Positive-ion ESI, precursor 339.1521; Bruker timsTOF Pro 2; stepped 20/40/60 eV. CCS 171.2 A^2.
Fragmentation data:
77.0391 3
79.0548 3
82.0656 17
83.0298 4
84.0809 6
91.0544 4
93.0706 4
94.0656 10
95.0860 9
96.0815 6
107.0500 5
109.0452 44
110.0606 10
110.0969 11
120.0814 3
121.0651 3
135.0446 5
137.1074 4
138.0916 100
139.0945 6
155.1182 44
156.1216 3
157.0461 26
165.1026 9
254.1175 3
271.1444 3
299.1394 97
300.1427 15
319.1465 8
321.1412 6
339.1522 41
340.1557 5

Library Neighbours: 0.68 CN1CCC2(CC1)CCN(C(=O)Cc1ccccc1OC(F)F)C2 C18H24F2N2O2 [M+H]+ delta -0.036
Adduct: [M+H]+
Candidate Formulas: C12H18N8O4 (-0.8 ppm), C17H20F2N2O3 (+1.8 ppm), C11H22N4O8 (+3.1 ppm); 50 CHNOPSFCl formulas within 10 ppm
Formula: C17H20F2N2O3
Groups: amide; lactam; benzene ring
Smiles: O=C(Cc1ccccc1OC(F)F)NC1CCC(=O)NC12CCC2
Name: 2-[2-(difluoromethoxy)phenyl]-N-{6-oxo-5-azaspiro[3.5]nonan-9-yl}acetamide
